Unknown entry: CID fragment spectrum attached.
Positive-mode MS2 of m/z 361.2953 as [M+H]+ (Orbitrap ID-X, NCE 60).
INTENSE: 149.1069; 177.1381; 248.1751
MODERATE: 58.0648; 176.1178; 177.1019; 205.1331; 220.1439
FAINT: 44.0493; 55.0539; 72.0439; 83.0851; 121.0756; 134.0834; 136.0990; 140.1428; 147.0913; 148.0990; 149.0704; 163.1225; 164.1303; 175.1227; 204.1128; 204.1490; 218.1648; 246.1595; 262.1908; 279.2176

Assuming [M+H]+, what neutral mass results? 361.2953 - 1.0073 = 360.2880 Da.
Tolerance 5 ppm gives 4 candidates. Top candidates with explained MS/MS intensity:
C21H44S2 -1.2 ppm, 2%
C20H40O5 +1.2 ppm, 2%
C14H33FN10 +1.8 ppm, 10%
C21H36N4O -2.5 ppm, 100%
Formula C21H36N4O matches the most product ion signal (-2.5 ppm, 6 rings plus double bonds).
Main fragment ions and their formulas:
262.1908 C15H24N3O+, loss of C6H13N
248.1751 C14H22N3O+, loss of C7H15N
220.1439 C12H18N3O+, loss of C9H19N
205.1331 C12H17N2O+, loss of C9H20N2
177.1381 C11H17N2+, loss of C10H20N2O
177.1019 C10H13N2O+, loss of C11H24N2
176.1178 C10H14N3+, loss of C11H23NO
149.1069 C9H13N2+, loss of C12H24N2O
58.0648 C3H8N+, loss of C18H29N3O
Spectrum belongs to N-{2-[cyclohexyl(methyl)amino]ethyl}-3-[2-(diethylamino)pyridin-4-yl]propanamide (C21H36N4O); structure given as CCN(CC)c1cc(CCC(=O)NCCN(C)C2CCCCC2)ccn1.
